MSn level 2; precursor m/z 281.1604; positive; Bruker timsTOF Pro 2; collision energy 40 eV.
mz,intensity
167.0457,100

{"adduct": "[M+H]+", "candidate_formulas": "C13H28O2S2 (+0.2 ppm), C13H20N4O3 (-1.5 ppm), C9H16N10O (+8.1 ppm), C9H24N6S2 (+9.8 ppm); 13 CHNOPSFCl formulas within 10 ppm", "formula": "C13H20N4O3", "name": "5-(3,5-dimethylpiperazine-1-carbonyl)-4,6-dimethoxypyrimidine", "smiles": "COc1ncnc(OC)c1C(=O)N1CC(C)NC(C)C1"}
